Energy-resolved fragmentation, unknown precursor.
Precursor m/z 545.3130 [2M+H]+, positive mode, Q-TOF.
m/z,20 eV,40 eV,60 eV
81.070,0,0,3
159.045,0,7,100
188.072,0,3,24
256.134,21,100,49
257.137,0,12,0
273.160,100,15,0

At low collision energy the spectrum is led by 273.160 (C16H21N2O2+); at high energy, 159.045 (C10H7O2+) takes over.
Annotate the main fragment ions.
273.160 C16H21N2O2+; 256.134 C16H18NO2+; 188.072 C11H10NO2+; 159.045 C10H7O2+
Assigned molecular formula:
C16H20N2O2
SMILES:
Cc1ccc2oc(C(=O)N3CCC(C)(N)CC3)cc2c1
